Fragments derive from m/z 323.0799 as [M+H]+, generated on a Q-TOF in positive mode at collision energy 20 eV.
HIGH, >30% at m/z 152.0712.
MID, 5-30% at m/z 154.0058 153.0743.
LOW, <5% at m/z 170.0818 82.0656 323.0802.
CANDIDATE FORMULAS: C15H15ClN2O4 (+1.8 ppm), C10H20F2O5S2 (+1.9 ppm), C14H15N2O5P (+2.4 ppm), C16H16ClFN2S (+6.0 ppm); 86 CHNOPSFCl formulas within 10 ppm
FORMULA: C15H15ClN2O4
FRAGMENTS: 154.0058 C7H5ClNO+; 152.0712 C8H10NO2+
SMILES: Cc1oc(C(C)C)nc1C(=O)Nc1cc(Cl)cc(C(=O)O)c1
